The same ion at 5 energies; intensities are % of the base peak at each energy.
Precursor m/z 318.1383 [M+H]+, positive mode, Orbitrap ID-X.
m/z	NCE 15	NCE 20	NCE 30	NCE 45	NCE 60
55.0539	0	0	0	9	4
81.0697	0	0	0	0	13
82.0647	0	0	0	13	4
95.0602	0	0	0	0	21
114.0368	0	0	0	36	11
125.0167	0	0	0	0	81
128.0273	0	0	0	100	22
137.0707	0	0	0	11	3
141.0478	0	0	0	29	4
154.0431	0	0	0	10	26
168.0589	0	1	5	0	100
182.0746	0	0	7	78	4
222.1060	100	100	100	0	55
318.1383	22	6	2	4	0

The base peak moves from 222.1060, C11H16N3S+, at the lowest energy to 168.0589, C7H10N3S+, at the highest.
Fragmentation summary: 222.1060 C11H16N3S+, 182.0746 C8H12N3S+, 168.0589 C7H10N3S+, 154.0431 C6H8N3S+, 137.0707 C7H9N2O+, 128.0273 C4H6N3S+, 125.0167 C5H5N2S+, 95.0602 C5H7N2+. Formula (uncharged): C15H19N5OS. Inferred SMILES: c1cnc(OCC2CCCN(c3nnc(C4CC4)s3)C2)nc1.
